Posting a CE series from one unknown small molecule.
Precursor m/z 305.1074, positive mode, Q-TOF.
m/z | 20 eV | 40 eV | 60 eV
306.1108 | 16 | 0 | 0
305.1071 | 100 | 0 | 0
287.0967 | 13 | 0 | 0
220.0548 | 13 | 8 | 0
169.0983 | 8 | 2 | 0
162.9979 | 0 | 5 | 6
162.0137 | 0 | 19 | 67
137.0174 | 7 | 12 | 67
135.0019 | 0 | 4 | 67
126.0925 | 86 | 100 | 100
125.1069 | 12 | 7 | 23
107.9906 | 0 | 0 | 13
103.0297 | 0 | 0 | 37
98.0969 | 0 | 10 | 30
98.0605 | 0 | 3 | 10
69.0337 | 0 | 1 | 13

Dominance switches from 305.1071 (C14H17N4O2S+) to 126.0925 (C7H12NO+) across the collision energy range.
{"adduct": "[M+H]+", "fragments": "287.0967 C14H15N4OS+; 220.0548 C10H10N3OS+; 162.0137 C7H4N3S+; 137.0174 C6H5N2S+; 135.0019 C6H3N2S+; 126.0925 C7H12NO+; 125.1069 C7H13N2+; 103.0297 C6H3N2+", "formula": "C14H16N4O2S", "smiles": "CC(CN1CCCC1=O)NC(=O)c1nc2cccnc2s1"}
